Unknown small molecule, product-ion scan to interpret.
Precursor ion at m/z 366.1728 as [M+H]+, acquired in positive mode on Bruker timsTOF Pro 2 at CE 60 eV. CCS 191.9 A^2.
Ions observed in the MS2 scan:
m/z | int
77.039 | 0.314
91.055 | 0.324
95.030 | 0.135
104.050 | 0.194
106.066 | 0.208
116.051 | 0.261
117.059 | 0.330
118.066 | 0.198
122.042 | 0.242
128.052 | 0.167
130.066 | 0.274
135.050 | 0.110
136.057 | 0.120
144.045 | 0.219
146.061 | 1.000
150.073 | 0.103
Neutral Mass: 365.1652
Precursor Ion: C20H21FN5O+
Fragments: 136.057 C8H7FN+, 122.042 C7H5FN+, 118.066 C8H8N+, 95.030 C6H4F+, 77.039 C6H5+
Diagnostic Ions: 77.039 = phenyl
Formula: C20H20FN5O
Rdbe: 13
Groups: amide; aniline nitrogen; benzene ring; piperazine; aryl fluoride
Smiles: CC1CN(c2cccc(F)c2)CCN1C(=O)c1cn(-c2ccccc2)nn1
